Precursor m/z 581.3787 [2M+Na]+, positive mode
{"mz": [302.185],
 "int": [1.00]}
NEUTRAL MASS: 279.1947
FORMULA: C15H25N3O2
PRECURSOR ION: C30H50N6NaO4+
FRAGMENTS: 302.185 C15H25N3NaO2+
INSTRUMENT: Bruker timsTOF Pro 2
COLLISION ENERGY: 20/40/60 eV combined
CCS: 249.6
